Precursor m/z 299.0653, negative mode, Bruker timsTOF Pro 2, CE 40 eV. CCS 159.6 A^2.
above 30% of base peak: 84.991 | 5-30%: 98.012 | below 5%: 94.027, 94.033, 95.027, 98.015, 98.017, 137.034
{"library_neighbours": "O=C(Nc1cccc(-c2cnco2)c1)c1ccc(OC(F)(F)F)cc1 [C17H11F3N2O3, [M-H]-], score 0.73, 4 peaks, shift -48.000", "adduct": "[M-H]-", "formula": "C13H11F3N2O3", "precursor_ion": "C13H10F3N2O3-", "groups": "amide; benzene ring; trifluoromethyl; alkyne", "smiles": "c1ccc(OC(F)(F)F)c(C(=O)NC(CC#C)C(N)=O)c1"}
